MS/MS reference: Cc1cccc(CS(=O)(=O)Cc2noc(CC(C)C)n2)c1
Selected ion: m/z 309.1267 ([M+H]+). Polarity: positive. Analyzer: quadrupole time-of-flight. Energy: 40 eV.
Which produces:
# Major
105.071 [C8H9+]
# Moderate
79.055 [C6H7+]	103.055 [C8H7+]
# Minor
77.039 [C6H5+]
CCS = 167.9
